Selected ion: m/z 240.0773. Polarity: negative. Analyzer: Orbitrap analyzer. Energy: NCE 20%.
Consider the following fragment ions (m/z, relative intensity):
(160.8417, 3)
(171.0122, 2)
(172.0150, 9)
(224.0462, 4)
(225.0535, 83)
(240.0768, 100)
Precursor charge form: [M-H]-. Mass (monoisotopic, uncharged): 241.0851. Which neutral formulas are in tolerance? C10H15ClF3N (+0.3 ppm), C13H11N3O2 (-2.3 ppm), C8H11F4N3O (+3.1 ppm), C5H13ClFN7O (-3.5 ppm); 5 CHNOPSFCl formulas within 5 ppm. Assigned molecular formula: C13H11N3O2. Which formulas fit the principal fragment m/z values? 225.0535 C12H7N3O2-, 224.0462 C12H6N3O2-. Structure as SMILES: COc1ccc2c(c1)C(=Cc1cnc[nH]1)C(=O)N2.
